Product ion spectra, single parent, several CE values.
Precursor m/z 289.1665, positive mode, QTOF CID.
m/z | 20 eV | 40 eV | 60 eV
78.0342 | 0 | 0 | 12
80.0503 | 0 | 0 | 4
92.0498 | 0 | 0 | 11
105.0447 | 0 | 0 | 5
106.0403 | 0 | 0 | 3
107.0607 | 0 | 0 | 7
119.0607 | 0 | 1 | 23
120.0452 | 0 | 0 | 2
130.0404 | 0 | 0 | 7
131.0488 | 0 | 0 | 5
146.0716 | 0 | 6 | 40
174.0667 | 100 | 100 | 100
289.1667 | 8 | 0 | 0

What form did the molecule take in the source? [M+H]+. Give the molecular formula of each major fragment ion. 174.0667 C9H8N3O+, 146.0716 C8H8N3+, 92.0498 C6H6N+, 78.0342 C5H4N+. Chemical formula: C15H20N4O2. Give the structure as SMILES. CCC1CN(C(=O)c2cnn3c(C)cc(C)nc23)CCO1.
